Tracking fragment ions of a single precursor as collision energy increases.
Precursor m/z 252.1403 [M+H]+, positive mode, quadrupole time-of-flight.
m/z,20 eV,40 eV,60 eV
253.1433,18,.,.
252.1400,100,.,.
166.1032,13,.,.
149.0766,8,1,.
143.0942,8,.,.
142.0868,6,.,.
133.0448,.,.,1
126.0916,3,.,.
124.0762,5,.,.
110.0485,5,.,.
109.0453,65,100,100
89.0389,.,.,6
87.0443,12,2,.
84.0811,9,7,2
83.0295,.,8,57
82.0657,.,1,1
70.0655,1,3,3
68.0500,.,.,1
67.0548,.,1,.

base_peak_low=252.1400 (C14H19FNO2+); base_peak_high=109.0453 (C7H6F+)
fragments: 166.1032 C10H13FN+; 109.0453 C7H6F+; 87.0443 C4H7O2+
formula: C14H18FNO2
smiles: O=C(O)CCCN(Cc1cccc(F)c1)C1CC1
name: 4-{cyclopropyl[(3-fluorophenyl)methyl]amino}butanoic acid
